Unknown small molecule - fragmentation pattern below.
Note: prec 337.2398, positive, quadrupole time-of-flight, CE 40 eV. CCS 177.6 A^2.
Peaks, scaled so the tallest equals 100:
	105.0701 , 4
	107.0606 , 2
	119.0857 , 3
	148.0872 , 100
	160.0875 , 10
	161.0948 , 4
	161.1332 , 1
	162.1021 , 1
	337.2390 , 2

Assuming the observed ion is [M+H]+, M is 337.2398 - 1.0073 = 336.2325 Da.
Mass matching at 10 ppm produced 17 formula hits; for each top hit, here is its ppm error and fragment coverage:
C18H29FN4O 0.0 ppm, 99%
C21H28N4 +3.4 ppm, 99%
C18H32N4S -6.7 ppm, 99%
Tie-break: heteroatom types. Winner C21H28N4 (+3.4 ppm, RDBE 10); runner-up C18H32N4S needs more element kinds.
Product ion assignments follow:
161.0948 C9H11N3+, loss of C12H18N
160.0875 C9H10N3+, loss of C12H19N
148.0872 C8H10N3+, loss of C13H19N
119.0857 C9H11+, loss of C12H18N4
105.0701 C8H9+, loss of C13H20N4
Fragmentation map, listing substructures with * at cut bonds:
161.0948 *Cc1cnc2nc(C)cc(C)n12
160.0875 *Cc1cnc2nc(C)cc(C)n12
148.0872 *c1cnc2nc(C)cc(C)n12
105.0701 *C(*)c1cccc(C)c1
Hence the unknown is Cc1cccc(C(NCc2cnc3nc(C)cc(C)n23)C(C)(C)C)c1, corresponding to C21H28N4.
